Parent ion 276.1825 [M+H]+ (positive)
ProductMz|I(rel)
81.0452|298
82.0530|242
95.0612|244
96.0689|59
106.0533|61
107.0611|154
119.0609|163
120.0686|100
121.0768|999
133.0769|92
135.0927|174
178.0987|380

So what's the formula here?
C14H21N5O
Q: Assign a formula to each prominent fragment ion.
178.0987 C9H12N3O+, 121.0768 C7H9N2+, 95.0612 C5H7N2+, 82.0530 C4H6N2+, 81.0452 C4H5N2+
Annotated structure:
CC(C)(C#N)CNC(=O)NCC1CCc2nccn2C1
MS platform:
Bruker timsTOF Pro 2
Which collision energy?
60 eV
Collision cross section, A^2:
160.4
